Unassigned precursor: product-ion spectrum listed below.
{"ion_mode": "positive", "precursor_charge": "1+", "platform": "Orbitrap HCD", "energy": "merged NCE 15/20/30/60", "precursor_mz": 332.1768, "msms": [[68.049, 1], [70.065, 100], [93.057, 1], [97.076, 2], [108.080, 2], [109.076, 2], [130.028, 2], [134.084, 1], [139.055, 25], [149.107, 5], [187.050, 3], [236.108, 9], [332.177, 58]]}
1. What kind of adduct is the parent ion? [M+H]+
2. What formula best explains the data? C18H22FN3O2
3. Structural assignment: COc1ccc(CC(=O)N2CCCC2c2c(C)n[nH]c2C)cc1F
